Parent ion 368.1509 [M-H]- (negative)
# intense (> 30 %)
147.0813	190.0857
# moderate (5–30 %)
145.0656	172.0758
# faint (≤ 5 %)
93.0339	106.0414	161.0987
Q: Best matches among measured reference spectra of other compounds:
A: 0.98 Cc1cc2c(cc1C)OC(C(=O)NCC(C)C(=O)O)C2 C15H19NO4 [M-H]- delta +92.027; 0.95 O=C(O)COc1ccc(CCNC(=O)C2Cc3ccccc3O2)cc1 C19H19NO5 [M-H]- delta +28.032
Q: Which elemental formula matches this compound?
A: C21H23NO5
Q: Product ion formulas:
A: 190.0857 C11H12NO2-, 172.0758 C11H10NO-, 147.0813 C10H11O-, 145.0656 C10H9O-
Q: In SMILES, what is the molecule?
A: Cc1cc2c(cc1C)OC(C(=O)NCCc1ccc(OCC(=O)O)cc1)C2
Q: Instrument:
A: Bruker timsTOF Pro 2
Q: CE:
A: 60 eV
Q: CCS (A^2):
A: 192.9
